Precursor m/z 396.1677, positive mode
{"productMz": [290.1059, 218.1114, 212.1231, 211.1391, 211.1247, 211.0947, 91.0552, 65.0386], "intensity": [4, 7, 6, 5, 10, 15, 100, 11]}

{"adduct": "[M+Na]+", "candidate_formulas": "C23H23N3O2 (-1.5 ppm), C14H25FN7O2P (-1.8 ppm), C17H28ClN3O4 (+4.4 ppm), C15H28ClN7S (-8.2 ppm), C10H25ClFN9O3 (+8.5 ppm); 66 CHNOPSFCl formulas within 10 ppm", "formula": "C23H23N3O2", "smiles": "O=C(NC1CCCc2c1cnn2Cc1ccccc1)C1Cc2ccccc2O1", "name": "N-(1-benzyl-4,5,6,7-tetrahydro-1H-indazol-4-yl)-2,3-dihydro-1-benzofuran-2-carboxamide", "instrument": "Bruker timsTOF Pro 2", "collision_energy": "60 eV", "ccs": "184.6"}
